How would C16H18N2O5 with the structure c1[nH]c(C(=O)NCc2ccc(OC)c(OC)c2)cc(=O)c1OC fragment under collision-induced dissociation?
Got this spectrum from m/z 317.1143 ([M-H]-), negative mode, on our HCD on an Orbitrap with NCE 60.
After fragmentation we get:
41.9983 / 0.33 (CNO-)
65.9983 / 0.14
81.0219 / 0.21 (C4H3NO-)
96.0090 / 0.05
108.0091 / 0.14 (C5H2NO2-)
109.0170 / 0.62 (C5H3NO2-)
110.0248 / 0.15 (C5H4NO2-)
123.0201 / 0.11 (C5H3N2O2-)
124.0041 / 0.07
134.0248 / 0.22 (C7H4NO2-)
135.0327 / 0.35 (C7H5NO2-)
136.0042 / 0.11 (C6H2NO3-)
148.0405 / 0.09 (C8H6NO2-)
150.0562 / 1.00 (C8H8NO2-)
151.0151 / 0.08 (C6H3N2O3-)
163.0152 / 0.18 (C7H3N2O3-)
272.0447 / 0.06
274.0965 / 0.05 (C14H14N2O4-)
287.0683 / 0.11 (C14H11N2O5-)
302.0918 / 0.21 (C15H14N2O5-)
